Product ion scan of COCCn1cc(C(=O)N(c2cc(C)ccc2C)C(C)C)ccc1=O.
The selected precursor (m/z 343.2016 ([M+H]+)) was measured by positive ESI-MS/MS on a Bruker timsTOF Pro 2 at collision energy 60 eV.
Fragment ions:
• 121.0524 / 100
• 120.0448 / 82
• 122.0239 / 52
• 78.0337 / 48
• 182.0968 / 26
• 269.1288 / 25
• 105.0699 / 24
• 94.0290 / 21
